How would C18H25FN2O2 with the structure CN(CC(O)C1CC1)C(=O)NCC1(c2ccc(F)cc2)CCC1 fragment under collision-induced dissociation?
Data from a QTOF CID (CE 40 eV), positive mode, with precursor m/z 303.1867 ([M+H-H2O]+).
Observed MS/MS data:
strong (>30%): 98.097 109.046
medium (5-30%): 68.050 82.065 83.073
weak (<5%): 67.056 69.071 70.066 141.104
CCS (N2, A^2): 170.2
